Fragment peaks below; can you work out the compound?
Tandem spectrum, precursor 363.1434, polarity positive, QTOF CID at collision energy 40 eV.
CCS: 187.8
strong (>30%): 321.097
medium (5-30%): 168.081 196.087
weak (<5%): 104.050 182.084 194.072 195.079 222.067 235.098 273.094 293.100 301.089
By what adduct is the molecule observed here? [M+H]+. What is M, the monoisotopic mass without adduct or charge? 362.1354. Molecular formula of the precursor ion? C18H18F3N4O+. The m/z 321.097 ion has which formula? C15H12F3N4O+. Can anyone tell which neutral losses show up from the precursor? C3H6 (propene) to 321.097. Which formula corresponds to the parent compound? C18H17F3N4O. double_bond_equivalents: 11. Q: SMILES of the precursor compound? CC(C)n1ncc2c(C(=O)NCC(F)(F)F)cc(-c3ccccc3)nc21.
